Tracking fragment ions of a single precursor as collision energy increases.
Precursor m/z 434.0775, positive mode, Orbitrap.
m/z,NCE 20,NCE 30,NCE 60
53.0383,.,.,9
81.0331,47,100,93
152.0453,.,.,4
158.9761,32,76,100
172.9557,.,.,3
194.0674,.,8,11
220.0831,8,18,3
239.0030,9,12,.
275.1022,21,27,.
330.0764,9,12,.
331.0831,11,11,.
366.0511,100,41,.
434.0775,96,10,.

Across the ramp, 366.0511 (C15H14Cl2N5O2+) is the base peak at the low end and 158.9761 (C7H5Cl2+) at the high end.
Q: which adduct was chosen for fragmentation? [M+H]+. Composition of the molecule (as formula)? C19H17Cl2N5O3. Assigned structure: Cn1c(=O)c2c(nc(NCc3ccco3)n2Cc2ccc(Cl)cc2Cl)n(C)c1=O.
